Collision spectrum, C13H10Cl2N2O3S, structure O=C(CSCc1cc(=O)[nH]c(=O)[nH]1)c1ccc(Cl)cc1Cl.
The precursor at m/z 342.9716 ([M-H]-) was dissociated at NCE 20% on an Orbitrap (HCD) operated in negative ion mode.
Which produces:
{125.0349, 100} (C5H5N2O2-) / {154.9913, 4} (C5H3N2O2S-) / {230.0005, 2} / {261.0063, 2} /
{263.9881, 47} / {306.9940, 18} (C13H8ClN2O3S-) / {342.9707, 3} (C13H9Cl2N2O3S-)
